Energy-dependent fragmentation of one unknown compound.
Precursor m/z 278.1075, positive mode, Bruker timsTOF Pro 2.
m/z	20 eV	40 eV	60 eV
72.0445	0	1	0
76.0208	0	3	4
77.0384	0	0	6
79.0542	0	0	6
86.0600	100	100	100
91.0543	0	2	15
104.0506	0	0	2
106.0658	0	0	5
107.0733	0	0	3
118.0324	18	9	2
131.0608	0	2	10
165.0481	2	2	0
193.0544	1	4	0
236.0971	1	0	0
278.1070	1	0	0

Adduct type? [M+H]+. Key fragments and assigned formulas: 118.0324 C4H8NOS+; 91.0543 C7H7+; 86.0600 C4H8NO+. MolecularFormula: C12H15N5OS. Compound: N-(2-{[1-(4-methylphenyl)-1H-1,2,3,4-tetrazol-5-yl]sulfanyl}ethyl)acetamide. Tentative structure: CC(=O)NCCSc1nnnn1-c1ccc(C)cc1.
